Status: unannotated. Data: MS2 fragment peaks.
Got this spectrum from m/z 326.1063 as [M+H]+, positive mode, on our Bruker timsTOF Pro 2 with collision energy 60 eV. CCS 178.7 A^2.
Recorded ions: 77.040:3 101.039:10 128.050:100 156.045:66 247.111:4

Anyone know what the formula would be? C18H16ClN3O. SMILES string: CN(C)c1cc(NC(=O)c2cccc3cccnc23)ccc1Cl.
